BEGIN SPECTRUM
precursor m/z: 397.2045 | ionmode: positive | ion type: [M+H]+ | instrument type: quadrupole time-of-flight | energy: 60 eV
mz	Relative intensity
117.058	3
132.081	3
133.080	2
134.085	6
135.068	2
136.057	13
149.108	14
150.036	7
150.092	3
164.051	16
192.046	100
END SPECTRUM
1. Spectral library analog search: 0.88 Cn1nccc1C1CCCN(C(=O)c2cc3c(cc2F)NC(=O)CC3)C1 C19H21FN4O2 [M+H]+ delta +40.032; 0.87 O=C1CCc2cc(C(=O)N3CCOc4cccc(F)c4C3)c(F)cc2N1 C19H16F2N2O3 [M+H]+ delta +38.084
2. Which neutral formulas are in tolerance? C16H33ClN4O3S (+2.6 ppm), C22H25FN4O2 (+2.7 ppm), C22H34ClO2P (-3.2 ppm), C11H27F3N6O6 (+7.1 ppm); 80 CHNOPSFCl formulas within 10 ppm
3. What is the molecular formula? C22H25FN4O2
4. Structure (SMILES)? Cc1cc(NC(=O)c2cc3c(cc2F)NC(=O)CC3)cc(N2CCN(C)CC2)c1
